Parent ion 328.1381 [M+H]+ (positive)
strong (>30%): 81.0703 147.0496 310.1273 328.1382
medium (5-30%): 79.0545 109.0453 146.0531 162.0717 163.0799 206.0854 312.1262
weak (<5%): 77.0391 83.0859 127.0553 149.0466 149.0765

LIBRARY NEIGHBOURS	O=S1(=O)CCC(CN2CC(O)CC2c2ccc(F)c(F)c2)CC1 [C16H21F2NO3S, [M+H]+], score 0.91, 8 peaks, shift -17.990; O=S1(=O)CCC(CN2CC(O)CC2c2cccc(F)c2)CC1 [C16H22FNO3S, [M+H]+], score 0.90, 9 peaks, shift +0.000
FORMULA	C16H22FNO3S
RDBE	6
SMILES	Fc1ccc(C2CC(O)CN2CC2CCS(=O)(=O)CC2)cc1
INSTRUMENT	Bruker timsTOF Pro 2
COLLISION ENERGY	20/40/60 eV combined
CCS	176.4
